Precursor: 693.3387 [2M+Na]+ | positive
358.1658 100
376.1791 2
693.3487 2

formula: C19H21N5O
precursor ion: C38H42N10NaO2+
instrument: Bruker timsTOF Pro 2
collision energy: 20 eV
ccs: 274.0
